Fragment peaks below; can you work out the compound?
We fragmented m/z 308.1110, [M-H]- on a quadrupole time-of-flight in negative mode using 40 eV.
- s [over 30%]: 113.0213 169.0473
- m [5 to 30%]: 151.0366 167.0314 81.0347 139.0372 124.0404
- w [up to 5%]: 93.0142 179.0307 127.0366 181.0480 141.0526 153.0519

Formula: C16H17F2NO3
Smiles: Cc1ccoc1C(=O)NCC(CO)Cc1ccc(F)c(F)c1
